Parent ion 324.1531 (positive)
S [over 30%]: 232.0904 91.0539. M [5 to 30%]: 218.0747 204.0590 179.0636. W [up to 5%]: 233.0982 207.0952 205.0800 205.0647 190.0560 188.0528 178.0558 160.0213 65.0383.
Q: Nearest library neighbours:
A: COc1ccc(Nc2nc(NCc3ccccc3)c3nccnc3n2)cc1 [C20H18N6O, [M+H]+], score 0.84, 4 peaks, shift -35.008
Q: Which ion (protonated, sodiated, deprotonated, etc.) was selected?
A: [M+H]+
Q: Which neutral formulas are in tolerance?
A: C13H20F3N3O3 (+0.5 ppm), C19H21N3S (+0.6 ppm), C15H24ClF2NO2 (-1.7 ppm), C16H22FN3OS (-2.9 ppm), C16H19F2N3O2 (+4.0 ppm); 17 CHNOPSFCl formulas within 5 ppm
Q: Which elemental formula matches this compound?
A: C19H21N3S
Q: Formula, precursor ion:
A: C19H22N3S+
Q: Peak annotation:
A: 233.0982 C12H15N3S+; 232.0904 C12H14N3S+; 218.0747 C11H12N3S+; 204.0590 C10H10N3S+; 91.0539 C7H7+
Q: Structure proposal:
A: n1cnc2sc3c(c2c1N(CC)Cc1ccccc1)CCCC3
Q: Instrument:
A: Orbitrap ID-X
Q: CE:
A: 60% (normalized)
